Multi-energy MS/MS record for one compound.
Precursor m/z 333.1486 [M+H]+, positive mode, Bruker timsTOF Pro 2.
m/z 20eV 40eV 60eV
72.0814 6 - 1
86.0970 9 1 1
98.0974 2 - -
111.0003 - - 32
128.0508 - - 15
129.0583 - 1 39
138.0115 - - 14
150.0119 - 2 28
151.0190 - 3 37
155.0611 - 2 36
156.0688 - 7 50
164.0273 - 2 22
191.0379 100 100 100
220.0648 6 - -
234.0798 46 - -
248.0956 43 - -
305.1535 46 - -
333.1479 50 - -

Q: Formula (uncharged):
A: C17H21ClN4O
Q: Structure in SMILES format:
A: CCN1CCCN(Cc2ccn(-c3ccc(Cl)cc3)n2)CC1=O
